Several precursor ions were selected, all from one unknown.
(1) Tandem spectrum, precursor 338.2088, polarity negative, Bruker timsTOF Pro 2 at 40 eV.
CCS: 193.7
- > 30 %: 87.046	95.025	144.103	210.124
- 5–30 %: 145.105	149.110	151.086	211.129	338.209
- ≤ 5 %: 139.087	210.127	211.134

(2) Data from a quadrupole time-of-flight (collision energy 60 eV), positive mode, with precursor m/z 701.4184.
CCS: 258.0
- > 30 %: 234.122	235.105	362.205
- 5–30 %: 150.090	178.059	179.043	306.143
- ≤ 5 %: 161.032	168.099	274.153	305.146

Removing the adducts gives 339.2161 from 338.2088 as [M-H]-; 339.2146 from 701.4184 as [2M+Na]+.
1. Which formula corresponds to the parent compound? C17H29N3O4
2. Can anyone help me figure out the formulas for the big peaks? from the [2M+Na]+ precursor, 362.205 C17H29N3NaO4+, 306.143 C13H21N3NaO4+, 234.122 C10H17N3NaO2+, 178.059 C6H9N3NaO2+, 150.090 C7H13NNaO+
3. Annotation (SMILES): CC(C)(C(=O)O)C(C)(C)NC(=O)CCCc1nc(C(C)(C)C)no1
